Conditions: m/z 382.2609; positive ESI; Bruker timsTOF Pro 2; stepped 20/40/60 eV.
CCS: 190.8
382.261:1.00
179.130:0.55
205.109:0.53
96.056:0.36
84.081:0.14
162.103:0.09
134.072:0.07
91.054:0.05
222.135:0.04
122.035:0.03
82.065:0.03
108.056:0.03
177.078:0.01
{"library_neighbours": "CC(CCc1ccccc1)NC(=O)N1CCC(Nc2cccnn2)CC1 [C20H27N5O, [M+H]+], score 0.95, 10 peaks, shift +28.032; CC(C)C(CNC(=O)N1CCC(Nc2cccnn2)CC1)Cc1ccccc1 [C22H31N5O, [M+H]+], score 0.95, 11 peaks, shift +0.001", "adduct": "[M+H]+", "neutral_mass": "381.2529", "formula": "C22H31N5O", "fragments": "205.109 C10H13N4O+; 179.130 C9H15N4+; 162.103 C9H12N3+; 96.056 C4H6N3+; 84.081 C5H10N+", "smiles": "C(CCC)(CCc1ccccc1)NC(=O)N1CCC(Nc2cccnn2)CC1"}
